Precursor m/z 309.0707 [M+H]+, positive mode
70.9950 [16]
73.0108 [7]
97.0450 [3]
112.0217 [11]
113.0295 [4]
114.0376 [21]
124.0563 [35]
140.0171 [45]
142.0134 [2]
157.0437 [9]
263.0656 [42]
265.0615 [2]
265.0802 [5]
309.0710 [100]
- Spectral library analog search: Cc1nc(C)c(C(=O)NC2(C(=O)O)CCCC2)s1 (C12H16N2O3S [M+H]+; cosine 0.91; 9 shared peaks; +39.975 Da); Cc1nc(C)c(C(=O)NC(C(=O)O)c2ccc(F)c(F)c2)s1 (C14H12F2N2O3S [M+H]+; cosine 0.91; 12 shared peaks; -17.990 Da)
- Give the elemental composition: C14H13FN2O3S
- Tentative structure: Cc1nc(C)c(C(=O)NC(C(=O)O)c2ccccc2F)s1
- Instrument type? Bruker timsTOF Pro 2
- CE: 20/40/60 eV combined
- Collision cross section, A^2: 171.2
